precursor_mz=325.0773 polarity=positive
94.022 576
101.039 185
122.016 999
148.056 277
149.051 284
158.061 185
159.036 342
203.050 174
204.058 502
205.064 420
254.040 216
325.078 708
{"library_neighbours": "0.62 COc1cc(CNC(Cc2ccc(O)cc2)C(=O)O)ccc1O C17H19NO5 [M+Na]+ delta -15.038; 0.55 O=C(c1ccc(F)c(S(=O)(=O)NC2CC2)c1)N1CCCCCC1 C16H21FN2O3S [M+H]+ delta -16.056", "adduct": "[M+H]+", "formula": "C13H13FN4O3S", "fragments": "204.058 C10H7FN3O+; 94.022 C6H3F+", "smiles": "O=C(Nc1cn[nH]c1)c1ccc(F)c(S(=O)(=O)NC2CC2)c1", "name": "3-(cyclopropylsulfamoyl)-4-fluoro-N-(1H-pyrazol-4-yl)benzamide", "instrument": "Bruker timsTOF Pro 2", "collision_energy": "stepped 20/40/60 eV", "ccs": "188.8"}
